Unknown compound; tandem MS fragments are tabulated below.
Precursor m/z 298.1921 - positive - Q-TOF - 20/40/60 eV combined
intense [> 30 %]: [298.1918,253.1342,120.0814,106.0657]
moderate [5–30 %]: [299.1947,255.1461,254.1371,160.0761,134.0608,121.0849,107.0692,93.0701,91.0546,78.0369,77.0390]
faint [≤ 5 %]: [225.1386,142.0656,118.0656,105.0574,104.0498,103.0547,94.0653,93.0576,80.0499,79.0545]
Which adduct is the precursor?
[M+H]+
Which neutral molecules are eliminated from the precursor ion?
C2H7N (dimethylamine or ethylamine) to 253.1342
Which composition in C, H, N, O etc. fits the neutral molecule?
C18H23N3O
Structure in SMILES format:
Cc1ccc(CN(C)C)cc1NC(=O)CCc1ccncc1
